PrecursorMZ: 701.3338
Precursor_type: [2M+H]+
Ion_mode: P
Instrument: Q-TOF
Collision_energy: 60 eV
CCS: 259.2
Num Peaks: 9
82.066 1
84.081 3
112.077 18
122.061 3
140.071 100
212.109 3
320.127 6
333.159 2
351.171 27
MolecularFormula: C21H22N2O3. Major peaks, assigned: 351.171 C21H23N2O3+, 320.127 C20H18NO3+, 140.071 C7H10NO2+, 112.077 C6H10NO+, 84.081 C5H10N+. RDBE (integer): 12. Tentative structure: CN1CCC(C(=O)Nc2cccc(-c3ccc4c(c3)CCO4)c2)CC1=O. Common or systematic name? N-[3-(2,3-dihydro-1-benzofuran-5-yl)phenyl]-1-methyl-2-oxopiperidine-4-carboxamide.
